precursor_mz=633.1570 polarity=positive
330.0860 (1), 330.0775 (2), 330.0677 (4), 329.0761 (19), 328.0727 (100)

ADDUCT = [2M+Na]+
FORMULA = C14H15N3O3S
FRAGMENTS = 328.0727 C14H15N3NaO3S+
INSTRUMENT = Bruker timsTOF Pro 2
COLLISION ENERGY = stepped 20/40/60 eV
CCS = 245.9
